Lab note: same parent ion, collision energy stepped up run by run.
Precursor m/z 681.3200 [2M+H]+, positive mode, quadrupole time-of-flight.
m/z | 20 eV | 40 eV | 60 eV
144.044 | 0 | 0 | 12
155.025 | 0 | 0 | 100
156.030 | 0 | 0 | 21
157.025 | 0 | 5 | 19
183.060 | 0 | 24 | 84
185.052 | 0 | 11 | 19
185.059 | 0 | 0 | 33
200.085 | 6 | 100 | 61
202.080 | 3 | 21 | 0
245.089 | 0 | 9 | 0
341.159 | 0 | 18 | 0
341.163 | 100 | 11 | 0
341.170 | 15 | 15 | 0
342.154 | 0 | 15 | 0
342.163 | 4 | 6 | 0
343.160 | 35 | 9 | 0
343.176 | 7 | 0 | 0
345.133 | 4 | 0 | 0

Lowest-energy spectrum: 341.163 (C17H26ClN2O3+) on top. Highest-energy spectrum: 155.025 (C8H8ClO+) on top.
fragments	341.163 C17H26ClN2O3+, 200.085 C10H15ClNO+, 155.025 C8H8ClO+, 144.044 C9H6NO+
formula	C17H25ClN2O3
smiles	C1(NC(=O)NCCc2cc(Cl)ccc2OCC)CCC(O)CC1
